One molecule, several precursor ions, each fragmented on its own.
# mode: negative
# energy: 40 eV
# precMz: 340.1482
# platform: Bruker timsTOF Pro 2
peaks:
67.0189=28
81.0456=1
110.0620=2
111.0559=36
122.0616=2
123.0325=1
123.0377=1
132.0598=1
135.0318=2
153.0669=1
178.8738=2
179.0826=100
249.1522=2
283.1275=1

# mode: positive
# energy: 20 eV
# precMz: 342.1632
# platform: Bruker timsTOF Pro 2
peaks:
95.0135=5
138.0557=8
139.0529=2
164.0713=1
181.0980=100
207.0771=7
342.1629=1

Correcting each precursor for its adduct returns 341.1555 from 340.1482 as [M-H]-, 341.1559 from 342.1632 as [M+H]+.
formula	C16H21F2N3O3
fragments	from the [M+H]+ precursor, 207.0771 C10H11N2O3+
smiles	O=C(NC1CCC(F)(F)CC1)N1CCN(C(=O)c2ccco2)CC1
